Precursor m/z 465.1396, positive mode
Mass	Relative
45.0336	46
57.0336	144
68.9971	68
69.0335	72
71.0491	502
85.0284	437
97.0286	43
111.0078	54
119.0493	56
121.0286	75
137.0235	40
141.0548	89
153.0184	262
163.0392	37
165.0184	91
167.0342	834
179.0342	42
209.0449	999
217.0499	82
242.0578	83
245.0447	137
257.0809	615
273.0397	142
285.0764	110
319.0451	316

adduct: [M+H]+
neutral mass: 464.1319
formula: C22H24O11
instrument: Orbitrap ID-X
collision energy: NCE 60%
